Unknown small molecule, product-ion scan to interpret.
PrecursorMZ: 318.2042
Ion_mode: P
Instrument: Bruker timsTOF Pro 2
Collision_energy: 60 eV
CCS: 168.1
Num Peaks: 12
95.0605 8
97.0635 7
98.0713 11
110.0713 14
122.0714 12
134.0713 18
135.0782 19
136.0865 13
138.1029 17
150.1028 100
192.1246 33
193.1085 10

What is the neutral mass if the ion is [M+H]+? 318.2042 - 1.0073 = 317.1969 Da.
Exam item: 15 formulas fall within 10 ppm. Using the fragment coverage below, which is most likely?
C15H23N7O +1.6 ppm, 88%
C12H24FN7O2 -2.0 ppm, 70%
C13H28N5O2P -3.6 ppm, 65%
Final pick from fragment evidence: C15H23N7O, at +1.6 ppm, RDBE 8.
Assigned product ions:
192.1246 C9H14N5+, loss of C6H10N2O
150.1028 C8H12N3+, loss of C7H12N4O
138.1029 C7H12N3+, loss of C8H12N4O
136.0865 C7H10N3+, loss of C8H14N4O
134.0713 C7H8N3+, loss of C8H16N4O
122.0714 C6H8N3+, loss of C9H16N4O
110.0713 C5H8N3+, loss of C10H16N4O
Substructure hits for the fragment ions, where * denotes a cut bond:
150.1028 *CCCC(C*)c1nncn1C
122.0714 *NC(C)Cn1ccnc1
The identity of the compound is CC(Cn1ccnc1)NC(=O)N1CCCC(c2nncn2C)C1, formula C15H23N7O.
